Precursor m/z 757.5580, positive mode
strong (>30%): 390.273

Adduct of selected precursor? [2M+Na]+
Neutral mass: 367.2835
Chemical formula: C20H37N3O3
For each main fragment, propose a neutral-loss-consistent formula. 390.273 C20H37N3NaO3+
MS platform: Bruker timsTOF Pro 2
Which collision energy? 20/40/60 eV combined
CCS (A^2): 275.8
